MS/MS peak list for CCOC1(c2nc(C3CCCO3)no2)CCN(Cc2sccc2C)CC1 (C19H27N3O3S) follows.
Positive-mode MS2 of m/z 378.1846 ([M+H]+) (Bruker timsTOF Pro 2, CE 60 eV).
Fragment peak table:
mz 67.0552 | h 2
mz 77.0394 | h 8
mz 111.0269 | h 100
CCS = 192.7
